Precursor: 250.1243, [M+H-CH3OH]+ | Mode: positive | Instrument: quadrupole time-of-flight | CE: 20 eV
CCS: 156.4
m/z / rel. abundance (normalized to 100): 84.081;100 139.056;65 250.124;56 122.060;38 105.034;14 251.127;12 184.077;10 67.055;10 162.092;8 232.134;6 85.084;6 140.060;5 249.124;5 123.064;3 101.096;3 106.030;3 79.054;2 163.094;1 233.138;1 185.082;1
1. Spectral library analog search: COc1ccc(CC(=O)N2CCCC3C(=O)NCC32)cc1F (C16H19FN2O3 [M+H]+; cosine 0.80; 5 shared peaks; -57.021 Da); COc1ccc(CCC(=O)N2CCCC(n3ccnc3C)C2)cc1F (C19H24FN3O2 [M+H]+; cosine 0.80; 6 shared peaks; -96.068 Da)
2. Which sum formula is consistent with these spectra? C15H20FNO3
3. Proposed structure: COCC1CCC1NC(=O)Cc1ccc(OC)c(F)c1
